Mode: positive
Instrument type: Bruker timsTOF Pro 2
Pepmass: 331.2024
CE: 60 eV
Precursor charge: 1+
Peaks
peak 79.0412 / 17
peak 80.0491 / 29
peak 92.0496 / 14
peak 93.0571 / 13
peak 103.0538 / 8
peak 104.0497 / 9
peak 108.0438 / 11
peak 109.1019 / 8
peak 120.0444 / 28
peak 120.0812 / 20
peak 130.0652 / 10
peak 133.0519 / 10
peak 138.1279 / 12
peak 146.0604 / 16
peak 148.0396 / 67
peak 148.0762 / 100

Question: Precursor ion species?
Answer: [M+H]+
Question: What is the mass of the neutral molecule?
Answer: 330.1943
Question: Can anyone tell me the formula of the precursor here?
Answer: C19H27N2O3+
Question: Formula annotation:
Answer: C19H26N2O3
Question: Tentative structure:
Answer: O=C(C1CCOC1c1ccncc1)N1CCC2(O)CCCCC2C1
